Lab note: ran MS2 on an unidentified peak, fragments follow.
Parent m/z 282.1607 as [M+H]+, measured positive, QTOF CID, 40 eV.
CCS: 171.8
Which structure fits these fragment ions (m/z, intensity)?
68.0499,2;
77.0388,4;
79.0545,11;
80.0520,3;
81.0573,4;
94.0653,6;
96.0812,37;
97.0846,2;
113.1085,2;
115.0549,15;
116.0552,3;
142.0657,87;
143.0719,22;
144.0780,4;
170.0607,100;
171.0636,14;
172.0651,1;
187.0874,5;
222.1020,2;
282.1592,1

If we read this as [M+H]+, the neutral should be 282.1607 - 1.0073 = 281.1534 Da.
For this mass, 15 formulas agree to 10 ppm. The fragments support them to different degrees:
C17H19N3O +2.2 ppm, 84%
C7H17F2N9O +3.6 ppm, 82%
C7H20FN9S -4.3 ppm, 50%
C10H16FN9 +7.7 ppm, 51%
Candidate C17H19N3O preferred (+2.2 ppm, RDBE 10); candidates such as C7H17F2N9O achieve the same coverage only with more heteroatom kinds.
How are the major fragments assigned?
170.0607 C11H8NO+, loss of C6H12N2
142.0657 C10H8N+, loss of C7H12N2O
96.0812 C6H10N+, loss of C11H10N2O
94.0653 C6H8N+, loss of C11H12N2O
79.0545 C6H7+, loss of C11H13N3O
Bond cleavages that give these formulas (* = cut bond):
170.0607 *C(=O)Cc1cncc2ccccc12
142.0657 *Cc1cncc2ccccc12
94.0653 *N1CC2CCC2(*)C1
Everything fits NC12CCC1CN(C(=O)Cc1cncc3ccccc13)C2, a C17H19N3O molecule.
